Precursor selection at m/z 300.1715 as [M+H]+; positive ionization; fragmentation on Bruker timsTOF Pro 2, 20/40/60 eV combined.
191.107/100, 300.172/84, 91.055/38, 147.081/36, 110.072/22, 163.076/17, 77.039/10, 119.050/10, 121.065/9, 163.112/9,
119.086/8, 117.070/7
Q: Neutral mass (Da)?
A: 299.1634
Q: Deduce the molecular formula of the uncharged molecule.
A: C17H21N3O2
Q: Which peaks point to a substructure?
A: 91.055 = benzyl/tropylium, 77.039 = phenyl
Q: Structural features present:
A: benzene ring, pyrimidine
Q: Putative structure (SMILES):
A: CCOc1cc2c(cc1CNc1ccnc(C)n1)OC(C)C2
